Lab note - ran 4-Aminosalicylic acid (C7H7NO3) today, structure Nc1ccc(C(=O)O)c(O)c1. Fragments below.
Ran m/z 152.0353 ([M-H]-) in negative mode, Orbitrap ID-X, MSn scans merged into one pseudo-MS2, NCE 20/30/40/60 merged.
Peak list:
# S [> 30 %]
108.045
# M [5–30 %]
40.019 / 66.035 / 67.019 / 152.035
# W [≤ 5 %]
41.003 / 41.998 / 92.026
